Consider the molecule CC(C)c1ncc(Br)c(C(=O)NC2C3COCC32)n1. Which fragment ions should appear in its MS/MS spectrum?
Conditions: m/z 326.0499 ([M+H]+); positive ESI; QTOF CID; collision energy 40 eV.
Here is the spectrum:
weak [≤ 5 %]: m/z 120.070 [C7H8N2+], 225.997 [C8H9BrN3+]
medium [5–30 %]: m/z 83.049 [C5H7O+], 129.929, 201.003 [C7H10BrN2+]
strong [> 30 %]: m/z 156.940 [C4H2BrN2+], 198.987 [C7H8BrN2+]
